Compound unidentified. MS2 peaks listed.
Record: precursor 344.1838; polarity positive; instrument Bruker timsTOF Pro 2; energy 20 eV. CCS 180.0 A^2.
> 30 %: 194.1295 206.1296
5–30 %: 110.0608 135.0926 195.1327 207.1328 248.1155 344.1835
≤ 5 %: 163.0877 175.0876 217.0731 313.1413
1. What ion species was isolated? [M+H]+
2. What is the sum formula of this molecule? C16H21N7O2
3. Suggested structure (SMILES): Cc1c(C2C(CNc3cncc(C(N)=O)n3)CC(=O)N2C)cnn1C
